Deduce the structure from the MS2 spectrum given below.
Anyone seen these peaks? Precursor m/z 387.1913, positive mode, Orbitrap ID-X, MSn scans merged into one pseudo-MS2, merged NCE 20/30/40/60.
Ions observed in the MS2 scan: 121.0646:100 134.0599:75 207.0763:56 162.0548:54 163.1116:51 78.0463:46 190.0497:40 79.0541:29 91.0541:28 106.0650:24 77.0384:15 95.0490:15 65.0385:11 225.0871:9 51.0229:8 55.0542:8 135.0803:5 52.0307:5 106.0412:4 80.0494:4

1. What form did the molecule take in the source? [M+H]+
2. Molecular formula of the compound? C21H26N2O5
3. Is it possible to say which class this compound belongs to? Organoheterocyclic compounds > Benzoxazines > Benzoxazinones
4. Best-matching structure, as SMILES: COc1ccc(CC(C)(C)NCC(O)c2cc(O)cc3c2OCC(=O)N3)cc1
5. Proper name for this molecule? Olodaterol
